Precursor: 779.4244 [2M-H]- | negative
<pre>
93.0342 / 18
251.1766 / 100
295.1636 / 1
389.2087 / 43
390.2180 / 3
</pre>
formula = C21H30N2O5
fragments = 389.2087 C21H29N2O5-; 251.1766 C14H23N2O2-; 93.0342 C6H5O-
smiles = O=C(NC(C)(COc1ccccc1)C(=O)O)C1CCN(C(=O)C(C)(C)C)CC1
instrument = Bruker timsTOF Pro 2
collision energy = 40 eV
ccs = 287.0
